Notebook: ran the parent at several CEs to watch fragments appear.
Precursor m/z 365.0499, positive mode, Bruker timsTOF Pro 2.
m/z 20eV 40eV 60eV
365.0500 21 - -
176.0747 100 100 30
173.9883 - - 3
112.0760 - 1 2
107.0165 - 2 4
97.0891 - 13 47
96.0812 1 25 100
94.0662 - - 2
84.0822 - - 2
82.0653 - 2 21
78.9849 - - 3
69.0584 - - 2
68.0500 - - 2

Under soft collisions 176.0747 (C7H14NO2S+) leads; under hard collisions 96.0812 (C6H10N+) leads.
Adduct: [M+H]+
Assign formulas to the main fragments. 176.0747 C7H14NO2S+, 97.0891 C6H11N+, 96.0812 C6H10N+, 82.0653 C5H8N+
Predicted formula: C14H18Cl2N2O3S
Compound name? N-(3,5-dichlorophenyl)-1-(2-methanesulfonylethyl)pyrrolidine-2-carboxamide
What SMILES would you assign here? CS(=O)(=O)CCN1CCCC1C(=O)Nc1cc(Cl)cc(Cl)c1
